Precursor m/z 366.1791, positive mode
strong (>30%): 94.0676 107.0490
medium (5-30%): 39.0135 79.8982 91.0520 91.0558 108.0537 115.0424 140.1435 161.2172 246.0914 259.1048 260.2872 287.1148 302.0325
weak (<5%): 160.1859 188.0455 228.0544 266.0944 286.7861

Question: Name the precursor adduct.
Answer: [M+Na]+
Question: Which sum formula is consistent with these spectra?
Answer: C19H25N3O3
Question: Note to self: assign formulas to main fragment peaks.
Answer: 107.0490 C7H7O+; 91.0558 C7H7+
Question: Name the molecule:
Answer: 4-[2-(4-ethoxyphenyl)ethyl]-1-(5-methyl-1,2,4-oxadiazole-3-carbonyl)piperidine
Question: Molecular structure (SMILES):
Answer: CCOc1ccc(CCC2CCN(C(=O)c3noc(C)n3)CC2)cc1
Question: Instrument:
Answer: Bruker timsTOF Pro 2
Question: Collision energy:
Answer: 60 eV
Question: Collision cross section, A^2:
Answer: 179.4
